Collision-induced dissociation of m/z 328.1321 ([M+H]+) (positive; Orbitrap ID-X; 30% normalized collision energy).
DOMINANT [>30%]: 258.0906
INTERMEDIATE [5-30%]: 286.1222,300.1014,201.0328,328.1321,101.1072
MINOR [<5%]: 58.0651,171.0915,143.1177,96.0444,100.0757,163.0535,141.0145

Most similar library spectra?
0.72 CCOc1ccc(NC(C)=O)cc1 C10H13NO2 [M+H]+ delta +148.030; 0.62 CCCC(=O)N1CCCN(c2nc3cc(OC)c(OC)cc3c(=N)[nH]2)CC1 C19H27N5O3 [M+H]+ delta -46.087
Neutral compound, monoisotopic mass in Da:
327.1253
Formula:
C14H21N3O4S
Please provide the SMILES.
CCOc1ccncc1S(=O)(=O)N1CCCN(C(C)=O)CC1
